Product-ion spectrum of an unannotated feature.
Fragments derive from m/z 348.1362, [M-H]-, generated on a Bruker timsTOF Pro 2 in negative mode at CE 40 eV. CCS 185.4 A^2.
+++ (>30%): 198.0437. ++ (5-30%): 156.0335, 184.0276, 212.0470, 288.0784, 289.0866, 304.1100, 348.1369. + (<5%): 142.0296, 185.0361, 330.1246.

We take [M-H]-, so the intact neutral weighs 348.1362 + 1.0073 = 349.1435 Da.
65 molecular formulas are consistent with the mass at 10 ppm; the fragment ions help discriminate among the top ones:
C13H19N9OS +0.4 ppm, 100%
C20H19N3O3 +2.4 ppm, 100%
C15H20ClN7O +4.8 ppm, 100%
Tied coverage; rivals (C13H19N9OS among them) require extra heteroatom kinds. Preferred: C20H19N3O3, +2.4 ppm, RDBE 13.
Explaining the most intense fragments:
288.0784 C17H10N3O2-, loss of C3H8O
212.0470 C11H6N3O2-, loss of C9H12O
198.0437 C11H6N2O2-, loss of C9H12NO
184.0276 C10H4N2O2-, loss of C10H14NO
156.0335 C9H4N2O-, loss of C11H14NO2
Parts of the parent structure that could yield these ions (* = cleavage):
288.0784 *N(Cc1nc2c(oc3ccccc32)c(=O)[nH]1)c1ccccc1
212.0470 *N(*)Cc1nc2c(oc3ccccc32)c(=O)[nH]1
198.0437 *Cc1nc2c(oc3ccccc32)c(=O)[nH]1
184.0276 *c1nc2c(oc3ccccc32)c(=O)[nH]1
Taken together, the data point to CC(O)CN(Cc1nc2c(oc3ccccc32)c(=O)[nH]1)c1ccccc1 (C20H19N3O3).
